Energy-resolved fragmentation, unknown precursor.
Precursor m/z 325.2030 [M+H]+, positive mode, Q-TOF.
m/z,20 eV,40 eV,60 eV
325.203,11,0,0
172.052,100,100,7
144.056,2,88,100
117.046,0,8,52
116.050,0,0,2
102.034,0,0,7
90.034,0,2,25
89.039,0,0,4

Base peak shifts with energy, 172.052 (C9H6N3O+) first, then 144.056 (C8H6N3+) at the top of the ramp.
1. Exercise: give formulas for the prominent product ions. 172.052 C9H6N3O+, 144.056 C8H6N3+, 90.034 C6H4N+
2. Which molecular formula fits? C19H24N4O
3. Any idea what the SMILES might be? O=C(c1cccc(-c2ncn[nH]2)c1)N(CC1CCCCC1)C1CC1
